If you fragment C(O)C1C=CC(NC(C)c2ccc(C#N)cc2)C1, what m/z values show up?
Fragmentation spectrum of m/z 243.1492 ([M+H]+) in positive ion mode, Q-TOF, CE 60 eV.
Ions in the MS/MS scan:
77.040(100)
79.055(29)
103.055(15)
104.051(18)
130.066(6)
131.061(4)
132.068(3)
CCS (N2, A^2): 162.1
